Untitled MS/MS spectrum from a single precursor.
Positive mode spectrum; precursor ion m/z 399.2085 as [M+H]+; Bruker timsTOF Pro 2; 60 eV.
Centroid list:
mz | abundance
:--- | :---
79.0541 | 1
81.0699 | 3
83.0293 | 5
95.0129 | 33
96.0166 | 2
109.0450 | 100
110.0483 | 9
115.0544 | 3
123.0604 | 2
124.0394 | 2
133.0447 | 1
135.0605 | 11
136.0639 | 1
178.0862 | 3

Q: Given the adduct [M+H]+, what is the neutral mass? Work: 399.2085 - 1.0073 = 398.2012 Da.
Candidates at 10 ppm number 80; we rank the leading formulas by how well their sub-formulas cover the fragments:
C16H27FN8OS -0.1 ppm, 100%
C20H28F2N2O4 -1.2 ppm, 100%
C23H27FN2O3 +1.6 ppm, 99%
Fragment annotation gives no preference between C23H27FN2O3 and C20H28F2N2O4; C23H27FN2O3 is the formula (+1.6 ppm, RDBE 11).
Working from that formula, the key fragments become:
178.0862 C10H12NO2+, loss of C13H16FNO
135.0605 C9H8F+, loss of C14H20N2O3
109.0450 C7H6F+, loss of C16H22N2O3; fluorobenzyl
95.0129 C5H3O2+, loss of C18H25FN2O
In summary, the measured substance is O=C(NC(c1ccccc1F)C1CCCC1)C1CCN(C(=O)c2ccco2)CC1, of composition C23H27FN2O3.
